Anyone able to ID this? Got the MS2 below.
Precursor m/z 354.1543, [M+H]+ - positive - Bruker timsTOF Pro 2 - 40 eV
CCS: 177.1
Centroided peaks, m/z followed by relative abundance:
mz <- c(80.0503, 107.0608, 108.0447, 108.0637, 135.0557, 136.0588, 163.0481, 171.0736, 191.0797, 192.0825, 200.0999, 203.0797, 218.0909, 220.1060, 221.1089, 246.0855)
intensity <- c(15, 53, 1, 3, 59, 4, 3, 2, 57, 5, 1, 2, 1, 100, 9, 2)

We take [M+H]+, so the intact neutral weighs 354.1543 - 1.0073 = 353.1470 Da.
Taking C16H18F3N5O from the 54 candidates at 10 ppm (+1.9 ppm error, RDBE 9).
Main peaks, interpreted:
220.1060 C9H13F3N3+, loss of C7H6N2O
191.0797 C8H10F3N2+, loss of C8H9N3O
135.0557 C7H7N2O+, loss of C9H12F3N3
107.0608 C6H7N2+, loss of C10H12F3N3O
Fragment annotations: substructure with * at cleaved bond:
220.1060 *N1CCCC(c2ncc(C(F)(F)F)[nH]2)C1
135.0557 *C(=O)c1c[nH]nc1C1CC1
107.0608 *c1c[nH]nc1C1CC1
Pretty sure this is 1-(3-cyclopropyl-1H-pyrazole-4-carbonyl)-3-[5-(trifluoromethyl)-1H-imidazol-2-yl]piperidine, C16H18F3N5O, SMILES c1nc(C2CCCN(C(=O)c3c[nH]nc3C3CC3)C2)[nH]c1C(F)(F)F.
